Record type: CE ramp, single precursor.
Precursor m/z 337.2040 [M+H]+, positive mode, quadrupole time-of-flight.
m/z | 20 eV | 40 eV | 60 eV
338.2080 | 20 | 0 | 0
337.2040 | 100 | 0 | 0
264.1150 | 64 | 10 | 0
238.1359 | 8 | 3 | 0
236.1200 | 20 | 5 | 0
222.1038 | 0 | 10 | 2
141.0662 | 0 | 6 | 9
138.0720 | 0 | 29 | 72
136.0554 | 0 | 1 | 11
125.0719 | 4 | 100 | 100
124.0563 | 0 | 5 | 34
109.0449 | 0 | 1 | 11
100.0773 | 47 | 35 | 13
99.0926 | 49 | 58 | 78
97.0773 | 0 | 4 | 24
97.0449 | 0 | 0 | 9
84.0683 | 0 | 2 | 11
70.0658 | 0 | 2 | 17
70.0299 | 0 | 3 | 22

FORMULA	C17H25FN4O2
SMILES	CC(C)N(C)C(=O)N1CCN(CC(=O)Nc2ccc(F)cc2)CC1
